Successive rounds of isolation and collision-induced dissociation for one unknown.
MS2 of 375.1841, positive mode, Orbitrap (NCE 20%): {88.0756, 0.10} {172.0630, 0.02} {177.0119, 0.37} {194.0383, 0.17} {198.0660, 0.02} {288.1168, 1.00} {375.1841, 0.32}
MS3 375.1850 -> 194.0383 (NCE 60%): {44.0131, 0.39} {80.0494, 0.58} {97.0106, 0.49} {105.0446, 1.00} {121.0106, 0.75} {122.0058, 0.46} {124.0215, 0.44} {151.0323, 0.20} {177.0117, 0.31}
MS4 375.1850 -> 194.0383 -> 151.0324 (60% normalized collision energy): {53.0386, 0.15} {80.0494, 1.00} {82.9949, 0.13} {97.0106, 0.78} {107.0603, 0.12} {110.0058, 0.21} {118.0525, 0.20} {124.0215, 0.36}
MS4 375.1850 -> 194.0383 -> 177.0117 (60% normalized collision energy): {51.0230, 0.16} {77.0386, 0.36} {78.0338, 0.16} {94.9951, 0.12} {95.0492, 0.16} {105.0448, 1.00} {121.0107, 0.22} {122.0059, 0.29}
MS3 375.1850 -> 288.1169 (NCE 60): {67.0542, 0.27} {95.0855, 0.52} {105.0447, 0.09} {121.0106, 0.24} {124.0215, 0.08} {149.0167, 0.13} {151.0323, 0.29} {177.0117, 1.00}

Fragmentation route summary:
C19H27N4O2S+ -(C11H19NO)-> C8H8N3OS+ -(CHNO)-> C7H7N2S+
C19H27N4O2S+ -(C11H19NO)-> C8H8N3OS+ -(H3N)-> C8H5N2OS+
C19H27N4O2S+ -(C4H9NO)-> C15H18N3OS+
{"adduct": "[M+H]+", "formula": "C19H26N4O2S", "smiles": "CC(NC(=O)c1ccc(-c2ccn[nH]2)s1)C1(N2CCOCC2)CCCC1"}
